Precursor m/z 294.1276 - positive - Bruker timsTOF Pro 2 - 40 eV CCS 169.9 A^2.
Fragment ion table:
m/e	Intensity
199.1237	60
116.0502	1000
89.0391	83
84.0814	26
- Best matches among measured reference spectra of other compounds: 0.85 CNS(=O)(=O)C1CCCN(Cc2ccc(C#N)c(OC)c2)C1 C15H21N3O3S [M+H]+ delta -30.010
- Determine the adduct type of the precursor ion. [M+H]+
- Elemental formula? C14H19N3O2S
- Neutral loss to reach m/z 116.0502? C6H14N2O2S
- So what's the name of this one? 3-({[3-(methylamino)piperidin-1-yl]sulfonyl}methyl)benzonitrile
- Structure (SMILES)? CNC1CCCN(S(=O)(=O)Cc2cccc(C#N)c2)C1
